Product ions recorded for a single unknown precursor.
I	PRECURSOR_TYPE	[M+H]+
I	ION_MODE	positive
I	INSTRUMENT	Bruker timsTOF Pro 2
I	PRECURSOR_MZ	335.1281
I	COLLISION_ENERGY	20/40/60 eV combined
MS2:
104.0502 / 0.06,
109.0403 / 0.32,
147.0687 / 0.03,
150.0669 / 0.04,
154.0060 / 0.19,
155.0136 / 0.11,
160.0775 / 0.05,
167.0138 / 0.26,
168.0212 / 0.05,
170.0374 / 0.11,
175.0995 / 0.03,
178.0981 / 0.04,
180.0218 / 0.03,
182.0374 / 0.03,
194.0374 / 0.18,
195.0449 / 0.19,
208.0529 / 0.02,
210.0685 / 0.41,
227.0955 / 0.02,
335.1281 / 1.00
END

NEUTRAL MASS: 334.1197
PRECURSOR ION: C16H20ClN4O2+
FRAGMENTS: 210.0685 C11H13ClNO+, 154.0060 C7H5ClNO+, 109.0403 C5H5N2O+
FORMULA: C16H19ClN4O2
RDBE: 9
GROUPS: amide; methoxy; aniline nitrogen; benzene ring; pyrrolidine; pyrazole; aryl chloride
SMILES: COc1ccc(Cl)cc1N1CCC(NC(=O)c2cc(C)n[nH]2)C1
